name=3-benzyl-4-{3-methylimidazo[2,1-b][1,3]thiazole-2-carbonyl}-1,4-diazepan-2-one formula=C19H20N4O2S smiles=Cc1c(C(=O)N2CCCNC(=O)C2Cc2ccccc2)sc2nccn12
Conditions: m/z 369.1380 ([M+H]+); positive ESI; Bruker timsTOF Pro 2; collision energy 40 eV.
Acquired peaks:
msms = {105.0706: (4, "C8H9+"), 124.0764: 5, 134.0969: (6, "C9H12N+"), 137.0170: (14, "C6H5N2S+"), 138.0248: (21, "C6H6N2S+"), 139.0325: (12, "C6H7N2S+"), 151.0873: 5, 152.0404: 4, 160.1123: (4, "C11H14N+"), 165.0119: (100, "C7H5N2OS+"), 179.0517: 3, 194.0389: (3, "C8H8N3OS+"), 208.0544: (11, "C9H10N3OS+"), 222.0698: (39, "C10H12N3OS+"), 236.0855: (6, "C11H14N3OS+"), 341.1424: (4, "C18H21N4OS+")}
CCS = 183.7
